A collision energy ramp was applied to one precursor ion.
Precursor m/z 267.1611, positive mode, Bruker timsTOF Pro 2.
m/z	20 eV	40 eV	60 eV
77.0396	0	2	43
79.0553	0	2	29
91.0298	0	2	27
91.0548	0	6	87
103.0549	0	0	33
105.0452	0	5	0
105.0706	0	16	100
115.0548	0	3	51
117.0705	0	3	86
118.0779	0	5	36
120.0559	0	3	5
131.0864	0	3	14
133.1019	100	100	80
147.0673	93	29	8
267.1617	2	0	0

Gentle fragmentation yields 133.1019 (C10H13+) as the main ion, while stronger fragmentation makes 105.0706 (C8H9+) the main ion.
ADDUCT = [M+H]+
FRAGMENTS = 147.0673 C7H7N4+, 133.1019 C10H13+, 131.0864 C10H11+, 118.0779 C9H10+, 117.0705 C9H9+, 115.0548 C9H7+, 105.0706 C8H9+, 103.0549 C8H7+
FORMULA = C16H18N4
SMILES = Cc1cc(C)c(CNc2nc(C)cc(C#N)n2)c(C)c1
